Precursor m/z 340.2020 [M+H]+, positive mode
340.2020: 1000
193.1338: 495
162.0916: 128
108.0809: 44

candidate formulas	C20H25N3O2 (+0.1 ppm), C11H27FN7O2P (-0.2 ppm), C13H25N9S (-1.9 ppm), C15H28F3N3S (-2.6 ppm), C17H26FN3O3 (-3.2 ppm); 14 CHNOPSFCl formulas within 5 ppm
formula	C20H25N3O2
fragments	193.1338 C11H17N2O+, 162.0916 C10H12NO+, 108.0809 C7H10N+
class	Indoles and derivatives / N-alkylindoles
smiles	COc1ccc2c(ccn2CCCNC(=O)Cn2c(C)ccc2C)c1
instrument	Orbitrap ID-X
collision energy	NCE 20%
